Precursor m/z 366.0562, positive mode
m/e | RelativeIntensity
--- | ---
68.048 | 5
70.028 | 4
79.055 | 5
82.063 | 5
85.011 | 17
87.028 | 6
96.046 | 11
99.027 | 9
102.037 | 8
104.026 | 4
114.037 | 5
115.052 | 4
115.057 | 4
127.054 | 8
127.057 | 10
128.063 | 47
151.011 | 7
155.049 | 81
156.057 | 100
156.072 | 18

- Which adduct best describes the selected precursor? [M+H]+
- MolecularFormula: C17H16ClNO4S
- MS2 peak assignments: 155.049 C11H7O+, 128.063 C10H8+, 85.011 C4H5S+
- Determine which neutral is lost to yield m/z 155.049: C6H10ClNO3S
- Functional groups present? carboxylic acid; amide; thioether; benzene ring; aryl chloride
- Enter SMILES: O=C(COc1ccc(Cl)c2ccccc12)NC1(C(=O)O)CCSC1
- Instrument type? Bruker timsTOF Pro 2
- CE: 60 eV
- Collision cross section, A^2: 181.6
